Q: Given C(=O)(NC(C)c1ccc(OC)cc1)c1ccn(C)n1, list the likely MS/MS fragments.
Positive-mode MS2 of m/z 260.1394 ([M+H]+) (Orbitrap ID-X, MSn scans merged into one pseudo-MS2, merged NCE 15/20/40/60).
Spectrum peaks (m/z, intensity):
Product m/z | norm. int. (%) | Annotation
:--- | :--- | :---
135.0804 | 100 | C9H11O+
109.0396 | 38 | C5H5N2O+
91.0542 | 31 | C7H7+
105.0698 | 29 | C8H9+
79.0542 | 28 | C6H7+
103.0542 | 25 | C8H7+
77.0385 | 22 | C6H5+
126.0661 | 19 | C5H8N3O+
95.0491 | 18 | C6H7O+
54.0338 | 9 | C3H4N+
51.0229 | 9 | 
120.0569 | 7 | C8H8O+
127.0501 | 6 | 
152.0818 | 6 | C7H10N3O+
92.0620 | 3 | C7H8+
78.0464 | 3 | C6H6+
65.0385 | 2 | C5H5+
